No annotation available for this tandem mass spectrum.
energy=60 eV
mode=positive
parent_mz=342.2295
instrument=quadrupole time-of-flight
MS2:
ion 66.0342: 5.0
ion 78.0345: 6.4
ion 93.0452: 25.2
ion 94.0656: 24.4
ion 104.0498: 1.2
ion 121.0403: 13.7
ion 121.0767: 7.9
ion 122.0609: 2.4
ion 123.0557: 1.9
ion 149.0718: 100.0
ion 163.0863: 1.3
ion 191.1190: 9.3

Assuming [M+H]+, subtracting the adduct gives 342.2295 - 1.0073 = 341.2222 Da for the neutral.
Entry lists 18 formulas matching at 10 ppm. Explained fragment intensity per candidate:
C16H28FN5O2 -1.4 ppm, 100%
C19H27N5O +1.9 ppm, 100%
C17H32N3O2P -2.9 ppm, 100%
Result: C19H27N5O (+1.9 ppm, RDBE 9). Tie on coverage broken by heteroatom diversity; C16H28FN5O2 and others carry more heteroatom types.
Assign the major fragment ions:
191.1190 C11H15N2O+, loss of C8H13N3
149.0718 C8H9N2O+, loss of C11H19N3
121.0767 C7H9N2+, loss of C12H19N3O
121.0403 C6H5N2O+, loss of C13H23N3
94.0656 C6H8N+, loss of C13H20N4O
93.0452 C5H5N2+, loss of C14H23N3O
78.0345 C5H4N+, loss of C14H24N4O
Each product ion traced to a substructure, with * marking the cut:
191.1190 *C(=O)c1ccc(N(CC)C(C)C)nc1
149.0718 *C(=O)c1ccc(N(*)CC)nc1
93.0452 *C(*)Cn1cccn1
78.0345 *c1ccc(*)nc1
It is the C19H27N5O compound drawn as CCN(c1ccc(C(=O)N2CCCC2Cn2cccn2)cn1)C(C)C.
